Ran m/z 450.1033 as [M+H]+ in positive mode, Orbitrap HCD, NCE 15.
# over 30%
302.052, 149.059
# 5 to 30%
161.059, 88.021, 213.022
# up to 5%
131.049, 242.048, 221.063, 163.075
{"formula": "C21H23NO6S2", "smiles": "O=S(=O)(c1ccc2c(c1)OCCCO2)N1CCSC(c2ccc3c(c2)OCO3)CC1"}
